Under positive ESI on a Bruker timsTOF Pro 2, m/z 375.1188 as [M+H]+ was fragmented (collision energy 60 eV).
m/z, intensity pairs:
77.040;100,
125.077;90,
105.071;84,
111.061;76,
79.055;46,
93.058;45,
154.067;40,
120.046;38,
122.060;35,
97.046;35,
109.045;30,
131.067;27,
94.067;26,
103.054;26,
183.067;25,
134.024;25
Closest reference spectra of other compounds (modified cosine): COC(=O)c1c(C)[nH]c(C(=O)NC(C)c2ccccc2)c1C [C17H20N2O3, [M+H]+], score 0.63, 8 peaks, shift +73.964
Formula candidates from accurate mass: C14H23ClN6S2 (+0.3 ppm), C16H20F2N2O4S (+0.9 ppm), C11H23FN4O5S2 (+5.7 ppm); 138 CHNOPSFCl formulas within 10 ppm
Predicted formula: C16H20F2N2O4S
Parent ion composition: C16H21F2N2O4S+
Which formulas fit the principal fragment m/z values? 154.067 C8H9FNO+, 131.067 C7H9F2+, 122.060 C7H8NO+, 109.045 C7H6F+, 79.055 C6H7+
Can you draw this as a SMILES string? COc1ccc(S(N)(=O)=O)cc1NC(=O)CC12CCCCC1C2(F)F
